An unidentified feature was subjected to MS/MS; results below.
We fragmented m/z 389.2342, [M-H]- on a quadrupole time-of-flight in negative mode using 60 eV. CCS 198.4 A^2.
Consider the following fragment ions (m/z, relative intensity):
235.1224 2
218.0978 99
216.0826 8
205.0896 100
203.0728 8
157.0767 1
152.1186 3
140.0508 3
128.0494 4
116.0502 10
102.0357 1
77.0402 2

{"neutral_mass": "390.2420", "precursor_ion": "C24H29N4O-", "fragments": "218.0978 C16H12N-, 205.0896 C15H11N-, 116.0502 C8H6N-", "formula": "C24H30N4O", "rdbe": "12", "groups": "tertiary amine; urea; benzene ring; indole; pyrrolidine", "smiles": "O=C(NCCCN1CCCC1)NCC(c1ccccc1)c1c[nH]c2ccccc12"}
